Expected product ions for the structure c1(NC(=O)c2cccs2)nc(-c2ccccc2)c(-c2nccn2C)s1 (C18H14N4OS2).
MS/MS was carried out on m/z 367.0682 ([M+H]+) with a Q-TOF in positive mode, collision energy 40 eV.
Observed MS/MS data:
110.9904=999 C5H3OS+
215.0607=65
230.0756=129
255.0713=228 C13H11N4S+
257.0867=259 C13H13N4S+
258.0758=102
283.0659=461 C14H11N4OS+
367.0687=511 C18H15N4OS2+
CCS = 186.0
